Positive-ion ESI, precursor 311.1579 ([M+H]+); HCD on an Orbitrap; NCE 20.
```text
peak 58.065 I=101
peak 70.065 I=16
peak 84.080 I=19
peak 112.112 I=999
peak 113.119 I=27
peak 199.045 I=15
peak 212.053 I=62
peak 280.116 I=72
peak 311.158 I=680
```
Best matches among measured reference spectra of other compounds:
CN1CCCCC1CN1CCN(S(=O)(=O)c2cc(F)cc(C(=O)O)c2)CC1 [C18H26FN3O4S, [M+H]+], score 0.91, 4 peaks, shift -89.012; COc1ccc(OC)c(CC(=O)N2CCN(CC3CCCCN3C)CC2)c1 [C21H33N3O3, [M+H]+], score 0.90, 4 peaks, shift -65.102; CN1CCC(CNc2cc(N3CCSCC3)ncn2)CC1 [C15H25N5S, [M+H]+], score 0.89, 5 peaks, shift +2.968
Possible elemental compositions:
C19H22N2S (+0.8 ppm), C18H24ClFO (+2.1 ppm), C16H20F2N2O2 (+4.3 ppm); 13 CHNOPSFCl formulas within 5 ppm
Formula:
C19H22N2S
Exercise: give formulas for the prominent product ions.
280.116 C18H18NS+, 212.053 C13H10NS+, 112.112 C7H14N+, 58.065 C3H8N+
Which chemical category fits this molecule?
Organoheterocyclic compounds > Benzothiazines > Phenothiazines
Structure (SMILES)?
c12ccccc1N(CC1CCCN(C)C1)c1ccccc1S2
What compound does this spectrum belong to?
Pecazine
